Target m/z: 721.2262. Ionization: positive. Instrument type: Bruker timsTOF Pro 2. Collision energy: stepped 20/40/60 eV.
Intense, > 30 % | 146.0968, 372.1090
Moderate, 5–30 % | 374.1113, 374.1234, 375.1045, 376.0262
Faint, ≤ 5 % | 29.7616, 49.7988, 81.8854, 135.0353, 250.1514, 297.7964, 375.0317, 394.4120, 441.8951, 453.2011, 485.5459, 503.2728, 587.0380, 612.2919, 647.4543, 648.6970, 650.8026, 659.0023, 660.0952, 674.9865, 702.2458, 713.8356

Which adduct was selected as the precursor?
[2M+Na]+
Predicted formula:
C17H20ClN3O3
Exercise: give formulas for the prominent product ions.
146.0968 C10H12N+
Propose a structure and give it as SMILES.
CC1CN(C(=O)CCc2nc(C(C)C)no2)c2cccc(Cl)c2O1
